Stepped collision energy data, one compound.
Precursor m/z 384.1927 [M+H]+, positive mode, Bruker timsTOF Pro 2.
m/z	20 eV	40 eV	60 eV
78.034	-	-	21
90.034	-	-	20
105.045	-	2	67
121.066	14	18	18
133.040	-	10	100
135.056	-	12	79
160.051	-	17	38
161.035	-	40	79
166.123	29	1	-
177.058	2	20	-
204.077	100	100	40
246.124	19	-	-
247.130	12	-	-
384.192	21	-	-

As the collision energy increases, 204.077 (C10H10N3O2+) gives way to 133.040 (C7H5N2O+) as the dominant ion.
Write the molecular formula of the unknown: C21H25N3O4. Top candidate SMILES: CCc1ccc(C2COCCN2C(=O)c2cc(C)nc3onc(C(C)C)c23)o1.
